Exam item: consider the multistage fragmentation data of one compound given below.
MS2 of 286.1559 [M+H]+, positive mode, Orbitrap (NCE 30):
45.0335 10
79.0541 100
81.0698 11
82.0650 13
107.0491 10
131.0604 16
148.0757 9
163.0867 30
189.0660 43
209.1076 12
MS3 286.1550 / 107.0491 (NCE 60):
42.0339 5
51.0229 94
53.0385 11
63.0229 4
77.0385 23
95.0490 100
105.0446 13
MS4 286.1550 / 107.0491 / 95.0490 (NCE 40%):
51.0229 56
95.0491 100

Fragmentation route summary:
C16H20N3O2+, minus C9H13N3O gives C7H7O+, minus C gives C6H7O+
Formula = C16H19N3O2
Smiles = COCc1ccc(-c2noc(C3CC(N)C4CC34)n2)cc1
